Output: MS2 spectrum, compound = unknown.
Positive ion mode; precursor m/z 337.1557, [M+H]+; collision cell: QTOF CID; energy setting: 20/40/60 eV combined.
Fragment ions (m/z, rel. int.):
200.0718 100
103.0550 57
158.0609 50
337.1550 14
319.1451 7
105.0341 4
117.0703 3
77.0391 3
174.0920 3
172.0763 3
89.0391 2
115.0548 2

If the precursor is [M+H]+, then M = 337.1557 - 1.0073 = 336.1484 Da.
Of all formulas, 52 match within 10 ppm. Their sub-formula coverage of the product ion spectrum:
C17H21FN2O4 -0.3 ppm, 100%
C13H20N8OS +1.0 ppm, 100%
C20H20N2O3 +3.1 ppm, 100%
Candidate C20H20N2O3 preferred (+3.1 ppm, RDBE 12); candidates such as C17H21FN2O4 achieve the same coverage only with more heteroatom kinds.
Taking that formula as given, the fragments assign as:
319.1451 C20H19N2O2+, loss of water (H2O)
200.0718 C12H10NO2+, loss of C8H11NO
174.0920 C11H12NO+, loss of C9H9NO2
158.0609 C10H8NO+, loss of C10H13NO2
105.0341 C7H5O+, loss of C13H16N2O2
103.0550 C8H7+, loss of C12H14N2O3
77.0391 C6H5+, loss of C14H16N2O3; phenyl
Taken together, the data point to COCc1ccc(NC(=O)CCc2ncc(-c3ccccc3)o2)cc1 (C20H20N2O3).
